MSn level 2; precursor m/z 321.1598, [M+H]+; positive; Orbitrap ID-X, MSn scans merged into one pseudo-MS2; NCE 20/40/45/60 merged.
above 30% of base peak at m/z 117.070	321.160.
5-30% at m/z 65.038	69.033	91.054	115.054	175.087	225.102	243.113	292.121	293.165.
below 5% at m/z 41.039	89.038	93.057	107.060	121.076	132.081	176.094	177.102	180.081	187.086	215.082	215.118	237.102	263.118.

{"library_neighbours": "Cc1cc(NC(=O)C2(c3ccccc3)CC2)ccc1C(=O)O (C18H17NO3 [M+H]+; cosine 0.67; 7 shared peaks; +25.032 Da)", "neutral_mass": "320.1525", "candidate_formulas": "C20H20N2O2 (+0.1 ppm), C11H22FN6O2P (-0.2 ppm), C12H21F5N2O2 (+0.6 ppm), C14H26Cl2N4 (-2.9 ppm), C9H23ClF2N6O2 (-4.3 ppm); 18 CHNOPSFCl formulas within 5 ppm", "formula": "C20H20N2O2", "precursor_ion": "C20H21N2O2+", "groups": "amide, lactam, benzene ring", "smiles": "O=C1CCCN1c1ccc(NC(=O)C2(c3ccccc3)CC2)cc1"}
